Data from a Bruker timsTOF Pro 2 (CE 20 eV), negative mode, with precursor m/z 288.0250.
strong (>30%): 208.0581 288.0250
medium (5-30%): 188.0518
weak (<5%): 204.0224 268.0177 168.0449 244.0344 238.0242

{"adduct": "[M-H]-", "neutral_losses": "FH (hydrogen fluoride) to 268.0177", "formula": "C12H10ClF2NO3", "smiles": "CC1(C(=O)Nc2ccc(Cl)c(C(=O)O)c2)CC1(F)F"}
